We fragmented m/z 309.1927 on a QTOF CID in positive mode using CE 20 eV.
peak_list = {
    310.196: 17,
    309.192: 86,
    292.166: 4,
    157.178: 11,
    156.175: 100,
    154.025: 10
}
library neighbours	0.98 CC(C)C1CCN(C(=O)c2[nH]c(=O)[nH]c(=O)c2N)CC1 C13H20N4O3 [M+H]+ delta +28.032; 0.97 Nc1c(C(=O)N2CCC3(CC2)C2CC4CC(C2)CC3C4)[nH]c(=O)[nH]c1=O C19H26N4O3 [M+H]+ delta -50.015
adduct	[M+H]+
formula	C15H24N4O3
fragments	292.166 C15H22N3O3+; 156.175 C10H22N+; 154.025 C5H4N3O3+
smiles	CC(C)CCC1CCN(C(=O)c2[nH]c(=O)[nH]c(=O)c2N)CC1
